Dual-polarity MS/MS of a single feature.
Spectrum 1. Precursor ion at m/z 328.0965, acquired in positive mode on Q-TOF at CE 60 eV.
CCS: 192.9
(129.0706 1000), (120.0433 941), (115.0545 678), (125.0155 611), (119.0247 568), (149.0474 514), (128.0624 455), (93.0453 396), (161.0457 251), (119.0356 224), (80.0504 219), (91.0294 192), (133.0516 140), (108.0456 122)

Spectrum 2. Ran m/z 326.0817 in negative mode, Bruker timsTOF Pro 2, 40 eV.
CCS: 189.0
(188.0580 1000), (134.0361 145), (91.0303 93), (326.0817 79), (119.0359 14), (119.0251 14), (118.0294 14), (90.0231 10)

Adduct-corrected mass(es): 327.0892 from 328.0965 as [M+H]+; 327.0890 from 326.0817 as [M-H]-.
Empirical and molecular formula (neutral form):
C16H14ClN5O
Which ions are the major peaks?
from the [M+H]+ precursor, 161.0457 C7H5N4O+; 129.0706 C10H9+; 128.0624 C10H8+; 125.0155 C7H6Cl+; 115.0545 C9H7+
Give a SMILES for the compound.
O=C(NC1CC(c2ccc(Cl)cc2)C1)c1cnc2[nH]nnc2c1
